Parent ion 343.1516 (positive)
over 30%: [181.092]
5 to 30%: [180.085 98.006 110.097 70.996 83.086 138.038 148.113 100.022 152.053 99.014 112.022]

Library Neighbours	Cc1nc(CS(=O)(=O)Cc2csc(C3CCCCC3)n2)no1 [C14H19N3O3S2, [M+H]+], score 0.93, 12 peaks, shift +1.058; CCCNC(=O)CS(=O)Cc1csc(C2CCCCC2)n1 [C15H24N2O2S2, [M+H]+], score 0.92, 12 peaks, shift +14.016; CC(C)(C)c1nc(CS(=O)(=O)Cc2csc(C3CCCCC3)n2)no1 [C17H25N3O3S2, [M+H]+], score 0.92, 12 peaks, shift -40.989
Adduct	[M+H]+
Candidate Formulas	C13H27FN2O3S2 (-1.1 ppm), C16H26N2O2S2 (+2.2 ppm), C14H28FO4PS (+3.9 ppm), C13H22N6O3S (-9.0 ppm); 61 CHNOPSFCl formulas within 10 ppm
Formula	C16H26N2O2S2
Smiles	CC(C)CNC(=O)CS(=O)Cc1csc(C2CCCCC2)n1
Name	2-[(2-cyclohexyl-1,3-thiazol-4-yl)methanesulfinyl]-N-(2-methylpropyl)acetamide
Instrument	Bruker timsTOF Pro 2
Collision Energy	60 eV
Ccs	180.7
